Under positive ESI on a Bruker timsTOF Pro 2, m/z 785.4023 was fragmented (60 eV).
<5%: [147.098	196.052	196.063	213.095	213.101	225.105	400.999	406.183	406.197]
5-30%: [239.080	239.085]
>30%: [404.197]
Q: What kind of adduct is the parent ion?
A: [2M+Na]+
Q: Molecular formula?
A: C22H27N3O3
Q: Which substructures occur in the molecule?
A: lactam; phenol; urea; benzene ring
Q: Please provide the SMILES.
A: Oc1ccc(CCC(C)NC(=O)NCc2ccc(N3CCCC3=O)cc2)cc1
Q: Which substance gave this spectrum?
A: 3-[4-(4-hydroxyphenyl)butan-2-yl]-1-{[4-(2-oxopyrrolidin-1-yl)phenyl]methyl}urea
